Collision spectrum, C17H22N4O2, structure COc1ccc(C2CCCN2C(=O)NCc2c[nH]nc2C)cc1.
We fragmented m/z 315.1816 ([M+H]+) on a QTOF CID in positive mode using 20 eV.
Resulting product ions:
{"peaks": [[125.072, 999, "C6H9N2O+"], [70.065, 976, "C4H8N+"], [204.103, 577, "C12H14NO2+"], [233.129, 562, "C13H17N2O2+"], [83.060, 344, "C4H7N2+"], [98.060, 175, "C5H8NO+"], [161.097, 118, "C11H13O+"], [176.107, 83, "C11H14NO+"], [113.072, 80, "C5H9N2O+"], [135.044, 75], [315.181, 54, "C17H23N4O2+"], [207.123, 46, "C10H15N4O+"]]}
Ion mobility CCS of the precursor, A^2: 174.6
